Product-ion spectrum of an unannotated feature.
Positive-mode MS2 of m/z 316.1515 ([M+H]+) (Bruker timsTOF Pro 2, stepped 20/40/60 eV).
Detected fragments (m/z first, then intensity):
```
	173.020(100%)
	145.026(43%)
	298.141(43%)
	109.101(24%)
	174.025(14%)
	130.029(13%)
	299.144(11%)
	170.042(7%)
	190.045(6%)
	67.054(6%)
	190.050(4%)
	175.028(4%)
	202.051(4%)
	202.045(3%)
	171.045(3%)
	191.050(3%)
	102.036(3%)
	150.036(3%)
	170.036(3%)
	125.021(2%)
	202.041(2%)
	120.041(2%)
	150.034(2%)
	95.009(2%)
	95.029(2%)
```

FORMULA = C16H20F3NO2
NAME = N-[(1-hydroxycycloheptyl)methyl]-2-(trifluoromethyl)benzamide
SMILES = O=C(NCC1(O)CCCCCC1)c1ccccc1C(F)(F)F
